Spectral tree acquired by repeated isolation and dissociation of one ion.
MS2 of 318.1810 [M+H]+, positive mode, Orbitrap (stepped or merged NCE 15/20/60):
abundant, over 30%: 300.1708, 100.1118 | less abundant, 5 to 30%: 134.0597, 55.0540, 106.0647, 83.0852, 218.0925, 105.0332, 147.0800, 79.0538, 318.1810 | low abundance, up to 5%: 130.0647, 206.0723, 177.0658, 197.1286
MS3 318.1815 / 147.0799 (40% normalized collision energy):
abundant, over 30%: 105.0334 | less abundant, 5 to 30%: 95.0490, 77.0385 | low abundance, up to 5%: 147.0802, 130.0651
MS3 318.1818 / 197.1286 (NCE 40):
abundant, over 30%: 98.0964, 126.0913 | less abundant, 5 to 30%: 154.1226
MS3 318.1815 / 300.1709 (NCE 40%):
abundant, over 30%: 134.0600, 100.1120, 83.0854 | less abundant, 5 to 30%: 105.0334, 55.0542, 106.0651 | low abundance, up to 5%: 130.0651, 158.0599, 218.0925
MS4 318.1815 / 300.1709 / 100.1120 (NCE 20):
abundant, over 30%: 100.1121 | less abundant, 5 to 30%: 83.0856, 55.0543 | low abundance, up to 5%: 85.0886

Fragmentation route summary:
C17H24N3O3+, minus H2O gives C17H22N3O2+, minus C11H8N2O2 gives C6H14N+
FORMULA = C17H23N3O3
SMILES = Cc1noc(-c2ccccc2)c1NC(=O)NC(C)(C)C(C)(C)O
